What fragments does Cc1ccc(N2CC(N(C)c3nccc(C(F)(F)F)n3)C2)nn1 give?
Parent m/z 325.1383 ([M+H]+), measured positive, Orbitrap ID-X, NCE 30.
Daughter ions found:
148.087 ... 100 C8H10N3+, 202.059 ... 11 C8H7F3N3+, 216.074 ... 8 C9H9F3N3+, 325.139 ... 7 C14H16F3N6+
